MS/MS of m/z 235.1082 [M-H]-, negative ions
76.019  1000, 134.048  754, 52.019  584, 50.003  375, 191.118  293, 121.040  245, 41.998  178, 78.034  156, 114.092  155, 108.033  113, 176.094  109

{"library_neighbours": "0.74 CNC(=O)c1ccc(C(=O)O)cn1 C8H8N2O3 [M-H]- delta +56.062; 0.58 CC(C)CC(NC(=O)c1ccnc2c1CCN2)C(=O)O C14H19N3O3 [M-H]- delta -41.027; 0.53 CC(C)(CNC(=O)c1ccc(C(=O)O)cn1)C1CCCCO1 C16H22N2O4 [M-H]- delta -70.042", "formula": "C12H16N2O3", "neutral_losses": "CO2 (carbon dioxide) to 191.118", "diagnostic_ions": "41.998 = cyanate", "smiles": "CC(C)(C)CNC(=O)c1ccc(C(=O)O)cn1", "instrument": "Orbitrap ID-X", "collision_energy": "60% (normalized)"}
